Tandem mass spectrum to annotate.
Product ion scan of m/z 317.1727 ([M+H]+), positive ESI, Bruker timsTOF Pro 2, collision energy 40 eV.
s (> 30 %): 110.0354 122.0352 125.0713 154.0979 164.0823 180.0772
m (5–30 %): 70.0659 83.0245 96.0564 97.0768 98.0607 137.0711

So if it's [M+H]+, the molecule itself is 317.1727 - 1.0073 = 316.1654 Da.
Elemental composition C15H20N6O2 (+2.1 ppm, RDBE 9), picked from 32 formulas within 10 ppm.
Annotated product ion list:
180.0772 C8H10N3O2+, loss of C7H11N3
164.0823 C8H10N3O+, loss of C7H11N3O
154.0979 C7H12N3O+, loss of C8H9N3O
125.0713 C6H9N2O+, loss of C9H12N4O
122.0352 C5H4N3O+, loss of C10H17N3O
110.0354 C4H4N3O+, loss of C11H17N3O
98.0607 C5H8NO+, loss of C10H13N5O
Which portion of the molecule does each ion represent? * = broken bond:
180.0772 *C(=O)N1CCC(c2nc(C)no2)C1
164.0823 *C(=O)Nc1ccnn1C1CCC1
154.0979 *N1CCC(c2nc(C)no2)C1
110.0354 *C(=O)Nc1ccnn1*
The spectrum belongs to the C15H20N6O2 compound n1ccc(NC(=O)N2CCC(c3nc(C)no3)C2)n1C1CCC1.
